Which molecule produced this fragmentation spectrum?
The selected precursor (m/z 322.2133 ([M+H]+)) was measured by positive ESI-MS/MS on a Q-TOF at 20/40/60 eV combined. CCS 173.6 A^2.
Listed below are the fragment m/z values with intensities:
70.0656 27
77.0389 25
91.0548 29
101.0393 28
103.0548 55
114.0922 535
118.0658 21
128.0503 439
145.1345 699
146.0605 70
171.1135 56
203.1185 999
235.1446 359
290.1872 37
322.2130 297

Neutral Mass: 321.2052
Precursor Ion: C17H28N3O3+
Fragments: 235.1446 C13H19N2O2+, 203.1185 C12H15N2O+, 171.1135 C8H15N2O2+, 146.0605 C9H8NO+, 145.1345 C7H17N2O+, 128.0503 C9H6N+, 114.0922 C6H12NO+, 103.0548 C8H7+
Neutral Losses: C4H9NO (morpholine) to 235.1446
Diagnostic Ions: 91.0548 = benzyl/tropylium
Formula: C17H27N3O3
Rdbe: 6
Groups: methoxy; tertiary amine; urea; benzene ring; morpholine
Smiles: COC(CNC(=O)N(C)CCN1CCOCC1)c1ccccc1
